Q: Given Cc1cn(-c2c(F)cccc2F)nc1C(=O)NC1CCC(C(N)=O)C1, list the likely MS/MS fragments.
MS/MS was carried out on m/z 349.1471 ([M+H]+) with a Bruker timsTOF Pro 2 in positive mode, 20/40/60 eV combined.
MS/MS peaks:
140.031[99] 153.044[22](C10H5N2+) 166.047[22] 173.052[42] 221.053[999](C11H7F2N2O+) 332.121[292](C17H16F2N3O2+) 349.147[36](C17H19F2N4O2+)
